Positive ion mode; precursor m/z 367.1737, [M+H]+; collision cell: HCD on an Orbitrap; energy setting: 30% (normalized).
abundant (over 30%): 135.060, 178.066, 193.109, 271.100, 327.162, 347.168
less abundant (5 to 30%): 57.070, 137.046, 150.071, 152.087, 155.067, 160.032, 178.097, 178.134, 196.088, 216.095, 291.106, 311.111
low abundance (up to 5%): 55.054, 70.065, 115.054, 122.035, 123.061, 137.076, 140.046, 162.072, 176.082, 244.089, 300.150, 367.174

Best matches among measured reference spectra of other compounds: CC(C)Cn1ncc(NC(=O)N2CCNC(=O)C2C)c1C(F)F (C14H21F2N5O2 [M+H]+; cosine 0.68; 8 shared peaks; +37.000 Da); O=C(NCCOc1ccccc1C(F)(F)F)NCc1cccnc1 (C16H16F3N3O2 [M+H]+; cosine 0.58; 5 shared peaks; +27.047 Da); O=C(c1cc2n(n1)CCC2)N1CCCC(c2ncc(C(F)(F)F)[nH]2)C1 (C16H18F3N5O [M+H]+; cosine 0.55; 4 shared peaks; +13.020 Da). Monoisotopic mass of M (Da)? 366.1667. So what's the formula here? C18H21F3N4O. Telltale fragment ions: 57.070 = butyl cation. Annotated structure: CC(C)Cn1ncc(NC(=O)N2CCc3cc(F)ccc3C2)c1C(F)F.
